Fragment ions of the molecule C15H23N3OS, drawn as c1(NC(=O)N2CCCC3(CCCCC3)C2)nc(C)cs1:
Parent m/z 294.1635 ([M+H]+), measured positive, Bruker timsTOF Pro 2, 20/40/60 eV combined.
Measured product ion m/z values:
67.0546:7 79.0545:9 81.0701:26 86.0603:9 93.0701:7 95.0858:48 98.0603:4 100.0761:9 135.1174:3 141.0121:50 152.1437:5 154.1595:65 163.1120:5 180.1388:64 294.1642:100
